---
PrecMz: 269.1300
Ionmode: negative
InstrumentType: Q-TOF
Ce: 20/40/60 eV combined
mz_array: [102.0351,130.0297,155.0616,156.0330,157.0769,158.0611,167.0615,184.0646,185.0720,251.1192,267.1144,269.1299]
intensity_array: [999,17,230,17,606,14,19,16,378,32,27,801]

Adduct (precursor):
[M-H]-
Neutral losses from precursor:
H2O (water) to 251.1192
Molecular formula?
C16H18N2O2
Can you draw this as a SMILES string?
N#Cc1cccc(C2(NC(=O)C(O)C3CCC3)CC2)c1
